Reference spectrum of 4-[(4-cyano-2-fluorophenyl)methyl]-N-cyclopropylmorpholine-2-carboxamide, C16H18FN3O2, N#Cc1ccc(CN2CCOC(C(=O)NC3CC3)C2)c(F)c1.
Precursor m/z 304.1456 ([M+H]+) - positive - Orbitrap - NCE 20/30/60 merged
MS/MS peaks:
> 58.065 6.2
> 107.029 2.4
> 134.040 100.0
> 219.093 69.3
> 304.146 52.9
